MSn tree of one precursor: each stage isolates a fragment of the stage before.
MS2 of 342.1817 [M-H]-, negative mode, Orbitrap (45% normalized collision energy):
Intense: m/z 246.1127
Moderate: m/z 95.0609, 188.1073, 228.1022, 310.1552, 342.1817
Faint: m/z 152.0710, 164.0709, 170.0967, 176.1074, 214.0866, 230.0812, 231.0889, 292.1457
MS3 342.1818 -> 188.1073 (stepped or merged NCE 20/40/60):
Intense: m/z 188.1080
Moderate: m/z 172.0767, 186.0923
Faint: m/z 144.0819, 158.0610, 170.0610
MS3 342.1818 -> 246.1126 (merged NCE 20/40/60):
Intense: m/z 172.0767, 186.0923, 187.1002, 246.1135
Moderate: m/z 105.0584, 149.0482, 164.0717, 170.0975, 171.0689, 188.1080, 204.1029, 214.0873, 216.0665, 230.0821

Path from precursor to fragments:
C19H24N3O3- -(C7H10N2O2)-> C12H14NO-
C19H24N3O3- -(C5H8N2)-> C14H16NO3-
Which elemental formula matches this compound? C19H25N3O3. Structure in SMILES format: COC(=O)C1=C(C)NC2=C(C(=O)CC(C)(C)C2)C1c1cnn(C)c1C. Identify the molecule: methyl 4-(1,5-dimethyl-1H-pyrazol-4-yl)-2,7,7-trimethyl-5-oxo-1,4,5,6,7,8-hexahydro-3-quinolinecarboxylate.
